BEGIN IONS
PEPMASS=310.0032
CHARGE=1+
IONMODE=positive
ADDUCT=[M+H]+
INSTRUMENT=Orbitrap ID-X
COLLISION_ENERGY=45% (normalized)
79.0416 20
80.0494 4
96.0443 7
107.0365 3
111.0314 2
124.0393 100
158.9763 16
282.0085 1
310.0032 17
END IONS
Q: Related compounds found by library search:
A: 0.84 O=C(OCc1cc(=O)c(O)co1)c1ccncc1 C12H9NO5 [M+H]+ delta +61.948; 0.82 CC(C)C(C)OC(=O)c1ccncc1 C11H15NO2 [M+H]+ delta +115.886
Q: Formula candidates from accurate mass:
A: C14H9Cl2NO3 (-0.1 ppm), C6H8F4N3O3PS (-0.3 ppm), C8H6F2N3O6P (-1.0 ppm), C10H4FN5O4S (-2.8 ppm), C8H10Cl2N5O2P (+3.3 ppm); 32 CHNOPSFCl formulas within 5 ppm
Q: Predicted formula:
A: C14H9Cl2NO3
Q: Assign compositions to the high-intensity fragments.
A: 158.9763 C7H5Cl2+; 124.0393 C6H6NO2+; 79.0416 C5H5N+
Q: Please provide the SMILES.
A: c1(Cl)cc(C(=O)COC(=O)c2ccncc2)ccc1Cl
Q: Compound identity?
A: 2-(3,4-dichlorophenyl)-2-oxoethyl isonicotinate
